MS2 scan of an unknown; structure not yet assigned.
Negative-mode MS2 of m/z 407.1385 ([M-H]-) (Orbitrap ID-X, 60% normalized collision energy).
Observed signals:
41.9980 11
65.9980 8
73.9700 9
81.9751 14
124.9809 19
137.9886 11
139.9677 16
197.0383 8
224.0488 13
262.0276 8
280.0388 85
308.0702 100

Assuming [M-H]-, what neutral mass results? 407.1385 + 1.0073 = 408.1458 Da.
84 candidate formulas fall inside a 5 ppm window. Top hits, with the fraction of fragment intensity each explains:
C12H25N8O4PS +0.2 ppm, 97%
C19H25FN4OS2 +1.0 ppm, 85%
C16H26F2N4O2S2 -1.8 ppm, 97%
C18H24N4O5S -2.4 ppm, 97%
Candidate C18H24N4O5S preferred (-2.4 ppm, RDBE 9); candidates such as C12H25N8O4PS achieve the same coverage only with more heteroatom kinds.
Key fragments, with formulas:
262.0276 C11H8N3O3S-, loss of C7H15NO2
224.0488 C9H10N3O2S-, loss of C9H13NO3
41.9980 CNO-, loss of C17H23N3O4S; cyanate
Fragment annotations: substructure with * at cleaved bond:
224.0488 *c1snc2c(=O)n(CCCC)c(=O)[nH]c12
These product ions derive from CCCCn1c(=O)[nH]c2c(C(=O)N3CCC(C(=O)OCC)CC3)snc2c1=O, molecular formula C18H24N4O5S.
